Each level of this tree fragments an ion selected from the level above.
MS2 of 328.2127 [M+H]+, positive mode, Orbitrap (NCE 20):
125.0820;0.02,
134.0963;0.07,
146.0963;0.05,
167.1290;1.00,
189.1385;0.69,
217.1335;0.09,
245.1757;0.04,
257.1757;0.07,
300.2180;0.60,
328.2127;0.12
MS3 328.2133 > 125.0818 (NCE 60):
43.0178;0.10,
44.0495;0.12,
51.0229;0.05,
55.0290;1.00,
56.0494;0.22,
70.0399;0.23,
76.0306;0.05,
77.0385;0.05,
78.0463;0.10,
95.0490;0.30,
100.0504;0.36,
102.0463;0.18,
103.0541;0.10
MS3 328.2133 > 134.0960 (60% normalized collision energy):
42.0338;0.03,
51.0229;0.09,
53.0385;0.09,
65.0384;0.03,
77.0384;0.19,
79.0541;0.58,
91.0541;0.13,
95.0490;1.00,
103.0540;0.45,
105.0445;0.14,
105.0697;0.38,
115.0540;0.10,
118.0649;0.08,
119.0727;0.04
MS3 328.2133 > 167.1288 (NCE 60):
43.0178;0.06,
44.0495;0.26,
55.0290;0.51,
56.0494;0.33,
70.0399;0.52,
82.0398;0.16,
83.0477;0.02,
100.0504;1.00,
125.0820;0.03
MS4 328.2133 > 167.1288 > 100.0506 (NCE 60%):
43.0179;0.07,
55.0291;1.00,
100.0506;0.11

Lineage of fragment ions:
C18H26N5O+ -(C13H17NO)-> C5H9N4+
C18H26N5O+ -(C9H14N4O)-> C9H12N+
C18H26N5O+ -(C10H11NO)-> C8H15N4+
FORMULA	C18H25N5O
SMILES	CC(C)n1ncnc1CN1CCCNC(=O)C1Cc1ccccc1
